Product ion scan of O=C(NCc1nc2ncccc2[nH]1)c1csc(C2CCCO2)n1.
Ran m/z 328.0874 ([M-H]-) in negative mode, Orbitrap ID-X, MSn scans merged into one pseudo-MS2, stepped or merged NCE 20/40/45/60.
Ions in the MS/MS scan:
strong (>30%): 41.998 [CNO-] 118.041 [C6H4N3-] 328.087 [C15H14N5O2S-]
medium (5-30%): 56.980 143.036 145.052 [C7H5N4-] 154.033 [C7H8NOS-] 173.046 [C8H5N4O-] 197.047 198.055
weak (<5%): 41.014 91.030 130.033 154.041
